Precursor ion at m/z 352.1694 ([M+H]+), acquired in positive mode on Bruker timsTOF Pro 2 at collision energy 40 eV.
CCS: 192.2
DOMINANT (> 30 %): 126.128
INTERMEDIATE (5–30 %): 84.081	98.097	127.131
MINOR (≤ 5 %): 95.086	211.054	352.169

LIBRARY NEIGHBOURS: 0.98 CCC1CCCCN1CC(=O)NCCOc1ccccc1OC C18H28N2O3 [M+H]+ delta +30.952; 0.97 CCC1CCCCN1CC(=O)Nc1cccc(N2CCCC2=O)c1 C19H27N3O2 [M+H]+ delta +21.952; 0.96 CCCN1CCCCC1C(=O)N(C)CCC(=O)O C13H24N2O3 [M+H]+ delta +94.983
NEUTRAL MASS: 351.1617
FORMULA: C17H25N3O3S
PRECURSOR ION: C17H26N3O3S+
FRAGMENTS: 126.128 C8H16N+; 98.097 C6H12N+; 84.081 C5H10N+
DIAGNOSTIC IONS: 84.081 = tetrahydropyridinium (piperidine type)
SMILES: CCC1CCCCN1CC(=O)N1CCc2cc(S(N)(=O)=O)ccc21
